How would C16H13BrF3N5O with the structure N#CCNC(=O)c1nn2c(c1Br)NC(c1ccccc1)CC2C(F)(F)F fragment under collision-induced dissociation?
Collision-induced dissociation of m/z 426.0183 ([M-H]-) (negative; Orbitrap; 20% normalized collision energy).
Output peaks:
(78.9183,74) [Br-]; (194.0714,9); (244.0685,2) [C13H8F2N3-]; (249.0772,20) [C14H9N4O-]; (264.0745,16) [C13H9F3N3-]; (275.0994,4); (276.0880,2) [C15H10N5O-]; (291.0856,11) [C14H10F3N4-]; (299.0742,5) [C15H9F2N4O-]; (302.9878,11) [C12H8BrN4O-]; (319.0802,100) [C15H10F3N4O-]; (329.9987,70) [C13H9BrN5O-]; (344.0009,8) [C13H10BrF3N3-]; (346.0910,6) [C16H11F3N5O-]; (406.0117,10) [C16H11BrF2N5O-]; (426.0177,64) [C16H12BrF3N5O-]
